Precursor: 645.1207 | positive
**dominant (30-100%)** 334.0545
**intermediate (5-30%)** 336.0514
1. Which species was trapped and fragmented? [2M+Na]+
2. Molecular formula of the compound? C14H17NO3S2
3. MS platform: Bruker timsTOF Pro 2
4. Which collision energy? stepped 20/40/60 eV
5. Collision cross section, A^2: 245.6
